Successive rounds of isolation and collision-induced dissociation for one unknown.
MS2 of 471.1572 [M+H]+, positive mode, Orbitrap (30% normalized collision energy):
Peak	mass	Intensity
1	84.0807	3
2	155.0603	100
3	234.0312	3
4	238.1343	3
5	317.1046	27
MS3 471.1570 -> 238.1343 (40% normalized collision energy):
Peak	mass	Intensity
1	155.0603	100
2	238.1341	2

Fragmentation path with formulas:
C23H22F3N6S+ -(C8H6F3N3S)-> C15H16N3+
Formula: C23H21F3N6S
Class: Organoheterocyclic compounds / Thienopyrimidines
Smiles: n1cnc(NC2CCN(Cc3ccc4[nH]c(C#N)cc4c3)CC2)c2cc(CC(F)(F)F)sc12
